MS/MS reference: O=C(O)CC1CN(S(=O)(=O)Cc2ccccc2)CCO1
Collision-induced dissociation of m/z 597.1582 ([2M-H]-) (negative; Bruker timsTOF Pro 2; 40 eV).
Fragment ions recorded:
large [over 30%]: 144.0648 [C6H10NO3-], 155.0166 [C7H7O2S-], 214.0524, 298.0747 [C13H16NO5S-]
